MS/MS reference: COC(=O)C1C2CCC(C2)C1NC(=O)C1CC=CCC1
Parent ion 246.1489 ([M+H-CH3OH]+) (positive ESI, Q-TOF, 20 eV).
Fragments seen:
• 246.149 — 0.89,
• 138.092 — 1.00,
• 121.065 — 0.72,
• 110.062 — 0.03,
• 109.065 — 0.10,
• 93.034 — 0.06,
• 81.070 — 0.29,
• 72.045 — 0.02
Ion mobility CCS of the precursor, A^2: 155.5
